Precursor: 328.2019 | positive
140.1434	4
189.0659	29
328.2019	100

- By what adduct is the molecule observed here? [M+H]+
- Candidate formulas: C19H25N3O2 (-0.2 ppm), C10H27FN7O2P (-0.5 ppm), C13H31Cl2N5 (-3.1 ppm); 13 CHNOPSFCl formulas within 5 ppm
- Suggest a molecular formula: C19H25N3O2
- Note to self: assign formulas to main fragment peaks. 189.0659 C10H9N2O2+, 140.1434 C9H18N+
- What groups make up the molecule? alcohol, benzene ring, piperidine, pyrimidine
- In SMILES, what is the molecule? c1ccc2c(=O)n(CCO)c(N3CCC4CCCCC4C3)nc2c1
- Instrument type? Orbitrap ID-X
- Which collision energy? NCE 20%
